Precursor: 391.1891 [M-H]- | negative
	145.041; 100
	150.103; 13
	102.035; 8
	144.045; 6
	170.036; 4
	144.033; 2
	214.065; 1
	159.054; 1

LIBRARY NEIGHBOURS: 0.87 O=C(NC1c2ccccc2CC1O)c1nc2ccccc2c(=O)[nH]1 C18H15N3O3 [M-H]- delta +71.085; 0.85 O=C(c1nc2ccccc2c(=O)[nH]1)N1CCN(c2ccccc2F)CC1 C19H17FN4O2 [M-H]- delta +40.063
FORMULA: C21H24N6O2
FRAGMENTS: 170.036 C9H4N3O-, 150.103 C8H12N3-, 145.041 C8H5N2O-, 102.035 C7H4N-
SMILES: Cc1cc(C(C)C)nc(N2CCN(C(=O)c3nc4ccccc4c(=O)[nH]3)CC2)n1
INSTRUMENT: Bruker timsTOF Pro 2
COLLISION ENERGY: 60 eV
CCS: 210.5
